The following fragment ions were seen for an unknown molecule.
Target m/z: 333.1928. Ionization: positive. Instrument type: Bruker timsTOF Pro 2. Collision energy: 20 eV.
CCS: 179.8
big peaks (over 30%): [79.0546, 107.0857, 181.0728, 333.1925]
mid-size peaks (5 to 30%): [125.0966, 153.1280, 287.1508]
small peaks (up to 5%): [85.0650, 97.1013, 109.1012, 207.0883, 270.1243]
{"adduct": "[M+H]+", "formula": "C17H24N4O3", "smiles": "CCOC1CC(Nc2c(C#N)c(=O)n(C)c(=O)n2C)C12CCCC2", "name": "6-({3-ethoxyspiro[3.4]octan-1-yl}amino)-1,3-dimethyl-2,4-dioxo-1,2,3,4-tetrahydropyrimidine-5-carbonitrile"}
